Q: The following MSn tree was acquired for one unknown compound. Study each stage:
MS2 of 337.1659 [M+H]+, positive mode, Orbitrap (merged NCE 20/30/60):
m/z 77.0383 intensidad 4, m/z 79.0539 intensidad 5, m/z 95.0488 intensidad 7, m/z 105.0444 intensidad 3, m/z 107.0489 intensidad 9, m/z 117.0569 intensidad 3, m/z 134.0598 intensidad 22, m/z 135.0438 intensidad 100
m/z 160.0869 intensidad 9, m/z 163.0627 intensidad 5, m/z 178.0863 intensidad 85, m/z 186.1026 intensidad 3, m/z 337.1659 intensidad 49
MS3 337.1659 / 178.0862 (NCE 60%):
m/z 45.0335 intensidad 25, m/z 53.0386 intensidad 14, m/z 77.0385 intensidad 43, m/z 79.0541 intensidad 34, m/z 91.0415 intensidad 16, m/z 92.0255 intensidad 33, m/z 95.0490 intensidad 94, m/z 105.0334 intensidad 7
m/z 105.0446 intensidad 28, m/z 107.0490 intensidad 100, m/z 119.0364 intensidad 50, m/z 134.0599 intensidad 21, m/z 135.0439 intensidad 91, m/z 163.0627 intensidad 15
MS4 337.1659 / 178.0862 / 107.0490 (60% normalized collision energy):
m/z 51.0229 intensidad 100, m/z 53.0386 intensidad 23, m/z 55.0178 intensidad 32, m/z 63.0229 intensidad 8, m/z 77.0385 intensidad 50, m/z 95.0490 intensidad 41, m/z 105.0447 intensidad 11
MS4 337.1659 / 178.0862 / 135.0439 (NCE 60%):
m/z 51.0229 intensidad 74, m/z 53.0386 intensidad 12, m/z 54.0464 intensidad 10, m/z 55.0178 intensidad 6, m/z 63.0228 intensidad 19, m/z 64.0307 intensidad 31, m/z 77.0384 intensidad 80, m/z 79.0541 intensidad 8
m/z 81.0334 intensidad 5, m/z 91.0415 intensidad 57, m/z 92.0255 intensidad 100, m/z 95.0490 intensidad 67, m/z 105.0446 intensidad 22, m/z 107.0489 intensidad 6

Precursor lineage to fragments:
C19H21N4O2+, minus C9H9N3 gives C10H12NO2+, minus C3H5NO gives C7H7O+
C19H21N4O2+, minus C9H9N3 gives C10H12NO2+, minus C2H5N gives C8H7O2+
Based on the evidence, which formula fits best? C19H20N4O2
Enter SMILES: COc1ccccc1C(=O)NCCn1nc(-c2cccnc2)cc1C
